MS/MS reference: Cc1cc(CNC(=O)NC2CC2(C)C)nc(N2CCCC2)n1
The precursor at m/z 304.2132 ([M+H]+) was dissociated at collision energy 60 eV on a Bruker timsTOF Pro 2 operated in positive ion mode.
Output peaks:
(70.0658,22)[C4H8N+] (78.0343,22)[C5H4N+] (80.0499,58)[C5H6N+] (82.0656,22)[C5H8N+] (95.0608,100)[C5H7N2+] (97.0768,30)[C5H9N2+] (107.0608,55)[C6H7N2+] (109.0674,25) (122.0721,52)[C6H8N3+] (148.0881,53)[C8H10N3+] (149.0847,83)[C7H9N4+] (161.0943,38) (162.1012,22) (163.0996,26)[C8H11N4+] (164.1195,38)[C9H14N3+] (174.1031,22)[C10H12N3+] (176.1186,88)[C10H14N3+] (177.0779,42)[C8H9N4O+] (189.1145,26)[C10H13N4+] (191.1298,96)[C10H15N4+]
